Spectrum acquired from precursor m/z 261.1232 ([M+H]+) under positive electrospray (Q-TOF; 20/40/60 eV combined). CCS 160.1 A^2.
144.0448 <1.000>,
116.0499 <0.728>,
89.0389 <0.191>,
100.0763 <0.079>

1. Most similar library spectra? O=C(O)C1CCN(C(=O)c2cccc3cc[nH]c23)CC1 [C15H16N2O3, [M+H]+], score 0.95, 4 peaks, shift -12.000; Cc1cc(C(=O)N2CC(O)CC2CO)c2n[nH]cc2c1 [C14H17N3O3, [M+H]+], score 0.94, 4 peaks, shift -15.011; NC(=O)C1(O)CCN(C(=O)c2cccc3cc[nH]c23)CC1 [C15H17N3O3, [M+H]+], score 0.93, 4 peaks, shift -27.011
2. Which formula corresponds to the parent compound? C14H16N2O3
3. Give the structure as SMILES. CC(CCC(=O)O)NC(=O)c1cccc2cc[nH]c12
